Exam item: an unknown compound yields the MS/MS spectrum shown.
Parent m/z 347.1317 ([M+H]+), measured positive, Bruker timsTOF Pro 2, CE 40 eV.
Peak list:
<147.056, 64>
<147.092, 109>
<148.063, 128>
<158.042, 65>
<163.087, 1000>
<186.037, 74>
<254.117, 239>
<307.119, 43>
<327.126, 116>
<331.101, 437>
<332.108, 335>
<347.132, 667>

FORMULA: C17H16F2N4O2
SMILES: CC(C)c1ccc(-c2noc(-c3ccnc(OCC(F)F)c3)n2)cn1
NAME: 5-{5-[2-(2,2-difluoroethoxy)pyridin-4-yl]-1,2,4-oxadiazol-3-yl}-2-(propan-2-yl)pyridine
